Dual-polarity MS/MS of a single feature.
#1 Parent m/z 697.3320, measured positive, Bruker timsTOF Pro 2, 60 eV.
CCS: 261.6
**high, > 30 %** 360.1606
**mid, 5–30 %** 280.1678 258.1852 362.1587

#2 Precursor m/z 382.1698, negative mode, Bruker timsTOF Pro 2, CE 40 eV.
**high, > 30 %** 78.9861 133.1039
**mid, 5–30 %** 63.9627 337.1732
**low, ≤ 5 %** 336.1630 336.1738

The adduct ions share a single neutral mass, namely 337.1714 from 697.3320 as [2M+Na]+, 337.1716 from 382.1698 as [M+HCOO]-.
FORMULA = C18H27NO3S
FRAGMENTS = from the [M+HCOO]- precursor, 337.1732 C18H27NO3S-, 336.1630 C18H26NO3S-, 133.1039 C10H13-, 78.9861 CH3O2S-, 63.9627 O2S-
SMILES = CCCC(C(=O)NC1CCCC(S(C)(=O)=O)C1)c1ccccc1
